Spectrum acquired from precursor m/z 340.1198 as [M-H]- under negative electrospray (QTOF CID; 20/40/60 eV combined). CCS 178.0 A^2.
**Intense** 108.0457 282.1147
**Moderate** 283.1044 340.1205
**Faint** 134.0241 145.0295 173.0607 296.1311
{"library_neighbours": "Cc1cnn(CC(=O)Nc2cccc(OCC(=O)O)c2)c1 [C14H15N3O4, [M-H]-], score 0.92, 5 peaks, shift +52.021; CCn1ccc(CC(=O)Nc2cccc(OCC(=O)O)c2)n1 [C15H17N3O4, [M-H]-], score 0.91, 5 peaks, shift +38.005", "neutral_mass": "341.1263", "formula": "C19H19NO5", "fragments": "296.1311 C18H18NO3-, 282.1147 C17H16NO3-, 173.0607 C11H9O2-, 145.0295 C9H5O2-, 108.0457 C6H6NO-", "smiles": "O=C(O)COc1cccc(NC(=O)Cc2ccc3c(c2)CCCO3)c1"}
